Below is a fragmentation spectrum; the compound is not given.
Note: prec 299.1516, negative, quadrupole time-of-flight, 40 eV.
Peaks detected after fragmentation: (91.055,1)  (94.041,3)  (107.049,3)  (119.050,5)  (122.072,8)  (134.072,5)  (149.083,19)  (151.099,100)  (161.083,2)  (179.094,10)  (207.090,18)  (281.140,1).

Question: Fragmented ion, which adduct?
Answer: [M-H]-
Question: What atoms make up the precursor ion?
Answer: C16H19N4O2-
Question: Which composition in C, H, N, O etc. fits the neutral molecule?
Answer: C16H20N4O2
Question: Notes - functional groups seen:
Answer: amide; alcohol; benzene ring; piperidine
Question: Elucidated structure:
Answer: O=C(C(O)Cc1ccccc1)N1CCC(c2nnc[nH]2)CC1
